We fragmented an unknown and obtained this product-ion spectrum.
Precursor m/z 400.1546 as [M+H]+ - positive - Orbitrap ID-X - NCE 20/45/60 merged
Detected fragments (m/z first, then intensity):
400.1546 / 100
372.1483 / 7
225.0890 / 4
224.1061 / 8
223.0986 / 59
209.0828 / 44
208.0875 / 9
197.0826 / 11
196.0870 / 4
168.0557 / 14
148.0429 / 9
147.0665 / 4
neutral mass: 399.1477
precursor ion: C18H22N7O2S+
fragments: 225.0890 C11H9N6+; 148.0429 C5H10NO2S+
formula: C18H21N7O2S
rdbe: 12
groups: aniline nitrogen; sulfonamide; benzene ring; pyrimidine
smiles: CN(CC1CN(c2ncnc3c2nnn3-c2ccccc2)C1)S(=O)(=O)C1CC1
name: N-methyl-N-[(1-{3-phenyl-3H-[1,2,3]triazolo[4,5-d]pyrimidin-7-yl}azetidin-3-yl)methyl]cyclopropanesulfonamide
